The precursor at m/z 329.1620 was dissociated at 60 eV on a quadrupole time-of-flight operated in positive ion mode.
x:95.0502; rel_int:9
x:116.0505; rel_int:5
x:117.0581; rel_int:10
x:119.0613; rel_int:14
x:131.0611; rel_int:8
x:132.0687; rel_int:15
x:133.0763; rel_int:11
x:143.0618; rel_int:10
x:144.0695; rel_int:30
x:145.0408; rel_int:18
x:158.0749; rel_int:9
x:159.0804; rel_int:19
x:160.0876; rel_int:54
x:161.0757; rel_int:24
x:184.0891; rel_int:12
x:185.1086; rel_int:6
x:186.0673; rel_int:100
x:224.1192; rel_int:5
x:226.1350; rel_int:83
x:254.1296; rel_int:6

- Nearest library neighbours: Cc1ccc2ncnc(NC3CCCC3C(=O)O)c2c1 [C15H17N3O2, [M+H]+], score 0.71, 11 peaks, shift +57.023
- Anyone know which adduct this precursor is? [M+H]+
- Possible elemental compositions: C14H21FN4O4 (+0.1 ppm), C10H26ClN6O2P (+1.2 ppm), C16H28Cl2F2 (+3.4 ppm), C17H20N4O3 (+3.6 ppm); 42 CHNOPSFCl formulas within 10 ppm
- Molecular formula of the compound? C17H20N4O3
- Major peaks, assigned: 226.1350 C14H16N3+; 186.0673 C10H8N3O+; 185.1086 C12H13N2+; 184.0891 C11H10N3+; 160.0876 C9H10N3+; 144.0695 C9H8N2+; 143.0618 C9H7N2+; 95.0502 C6H7O+
- What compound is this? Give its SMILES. COC(=O)NC1(C(=O)Nc2ccc(-c3ncc[nH]3)cc2)CCCC1
- Record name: methyl N-(1-{[4-(1H-imidazol-2-yl)phenyl]carbamoyl}cyclopentyl)carbamate
